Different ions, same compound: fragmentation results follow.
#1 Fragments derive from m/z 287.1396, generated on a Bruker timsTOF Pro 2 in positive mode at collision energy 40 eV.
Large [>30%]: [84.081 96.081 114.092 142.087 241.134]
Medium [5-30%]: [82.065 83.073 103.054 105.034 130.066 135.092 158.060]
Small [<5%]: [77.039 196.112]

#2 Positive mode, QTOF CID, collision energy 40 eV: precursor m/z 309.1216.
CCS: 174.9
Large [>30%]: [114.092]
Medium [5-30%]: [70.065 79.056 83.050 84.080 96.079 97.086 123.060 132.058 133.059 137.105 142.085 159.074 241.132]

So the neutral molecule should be 286.1323 from 287.1396 as [M+H]+, 286.1324 from 309.1216 as [M+Na]+.
Formula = C16H18N2O3
Fragments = from the [M+Na]+ precursor, 114.092 C6H12NO+; 96.079 C4H11NNa+; 84.080 C5H10N+; 83.050 C5H7O+; 79.056 C6H7+
Smiles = c1ccccc1-c1cc(CN2CCCC2(C)C(=O)O)no1
